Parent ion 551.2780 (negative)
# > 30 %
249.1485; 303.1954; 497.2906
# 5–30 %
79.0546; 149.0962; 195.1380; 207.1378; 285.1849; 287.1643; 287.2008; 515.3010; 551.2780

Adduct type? [M+Cl]-
Candidate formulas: C30H44O7 (-0.2 ppm), C31H48O2S2 (-1.9 ppm), C23H41FN6O6 (+2.8 ppm); 82 CHNOPSFCl formulas within 5 ppm
Predicted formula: C30H44O7
MS2 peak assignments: 497.2906 C30H41O6-; 303.1954 C19H27O3-; 249.1485 C15H21O3-
Q: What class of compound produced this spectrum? Prenol lipids
Which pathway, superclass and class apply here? Terpenoids > Triterpenoids
Substructures: carboxylic acid, ketone, alcohol, steroid-type tetracycle
Identify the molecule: Ganoderic acid B
Any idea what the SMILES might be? CC(CC(=O)CC(C)C1CC(=O)C2(C)C3=C(C(=O)CC12C)C1(C)CCC(O)C(C)(C)C1CC3O)C(=O)O
Instrument: Orbitrap ID-X, MSn scans merged into one pseudo-MS2
Collision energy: NCE 15/20/40/60 merged
